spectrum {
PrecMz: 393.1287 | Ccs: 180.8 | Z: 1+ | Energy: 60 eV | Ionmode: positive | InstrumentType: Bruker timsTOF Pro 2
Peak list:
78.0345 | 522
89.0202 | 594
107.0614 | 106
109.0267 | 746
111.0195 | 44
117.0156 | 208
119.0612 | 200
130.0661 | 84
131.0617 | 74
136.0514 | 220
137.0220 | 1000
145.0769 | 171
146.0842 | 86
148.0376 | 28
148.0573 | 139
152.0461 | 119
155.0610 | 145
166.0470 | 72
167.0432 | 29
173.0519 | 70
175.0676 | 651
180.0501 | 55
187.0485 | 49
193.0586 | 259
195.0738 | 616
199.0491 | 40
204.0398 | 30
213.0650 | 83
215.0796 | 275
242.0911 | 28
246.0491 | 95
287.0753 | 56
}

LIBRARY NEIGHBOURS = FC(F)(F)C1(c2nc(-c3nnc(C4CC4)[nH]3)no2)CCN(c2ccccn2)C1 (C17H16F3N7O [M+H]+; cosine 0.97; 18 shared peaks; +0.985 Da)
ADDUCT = [M+H]+
FORMULA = C17H15F3N6O2
FRAGMENTS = 215.0796 C10H10F3N2+; 193.0586 C7H8F3N2O+; 173.0519 C7H7F2N2O+; 109.0267 C4H4F3+; 89.0202 C4H3F2+
SMILES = COc1cc(-c2noc(C3(C(F)(F)F)CCN(c4ccccn4)C3)n2)ncn1
NAME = 4-methoxy-6-{5-[1-(pyridin-2-yl)-3-(trifluoromethyl)pyrrolidin-3-yl]-1,2,4-oxadiazol-3-yl}pyrimidine
